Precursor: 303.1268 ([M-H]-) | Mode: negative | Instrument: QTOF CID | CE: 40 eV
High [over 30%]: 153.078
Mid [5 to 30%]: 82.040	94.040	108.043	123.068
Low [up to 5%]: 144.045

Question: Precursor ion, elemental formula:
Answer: C15H16FN4O2-
Question: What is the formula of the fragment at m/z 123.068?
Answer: C5H7N4-
Question: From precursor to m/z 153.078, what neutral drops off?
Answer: C9H7FO
Question: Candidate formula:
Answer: C15H17FN4O2
Question: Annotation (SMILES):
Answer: O=C(CCc1ccccc1F)N1CCOC(c2nc[nH]n2)C1
